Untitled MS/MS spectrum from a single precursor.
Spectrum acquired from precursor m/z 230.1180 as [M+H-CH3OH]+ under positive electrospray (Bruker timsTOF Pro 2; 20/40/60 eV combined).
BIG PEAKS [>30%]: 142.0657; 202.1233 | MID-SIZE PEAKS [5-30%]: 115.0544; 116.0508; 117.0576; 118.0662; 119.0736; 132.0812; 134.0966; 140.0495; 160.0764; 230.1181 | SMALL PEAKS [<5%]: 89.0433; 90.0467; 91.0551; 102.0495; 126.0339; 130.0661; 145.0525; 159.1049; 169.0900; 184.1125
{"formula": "C15H19NO3", "smiles": "COC(=O)CCCC(=O)N1CCc2c(C)cccc21", "name": "methyl 5-(4-methyl-2,3-dihydro-1H-indol-1-yl)-5-oxopentanoate"}
